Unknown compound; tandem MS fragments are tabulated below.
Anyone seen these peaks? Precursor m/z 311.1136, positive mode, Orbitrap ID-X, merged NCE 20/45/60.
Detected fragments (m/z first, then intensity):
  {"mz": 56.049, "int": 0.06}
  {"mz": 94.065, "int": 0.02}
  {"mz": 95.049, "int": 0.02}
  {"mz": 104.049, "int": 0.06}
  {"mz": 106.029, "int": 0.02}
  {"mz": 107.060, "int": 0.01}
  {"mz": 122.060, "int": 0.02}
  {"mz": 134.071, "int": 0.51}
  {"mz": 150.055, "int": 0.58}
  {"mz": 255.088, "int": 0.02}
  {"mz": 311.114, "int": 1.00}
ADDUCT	[M+H]+
FORMULA	C16H14N4O3
SMILES	Cc1cn2nc(C(=O)Nc3ccc4c(c3)OCCO4)ccc2n1
NAME	N-(2,3-dihydro-1,4-benzodioxin-6-yl)-2-methylimidazo[1,2-b]pyridazine-6-carboxamide
